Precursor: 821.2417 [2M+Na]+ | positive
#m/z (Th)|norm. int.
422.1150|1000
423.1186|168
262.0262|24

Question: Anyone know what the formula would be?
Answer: C20H21N3O4S
Question: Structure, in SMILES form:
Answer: CS(=O)(=O)c1nc(C(=O)NC2(c3ccccc3)CCOCC2)c2ccccn12
Question: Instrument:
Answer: Bruker timsTOF Pro 2
Question: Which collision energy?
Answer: 20/40/60 eV combined
Question: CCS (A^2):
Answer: 266.3
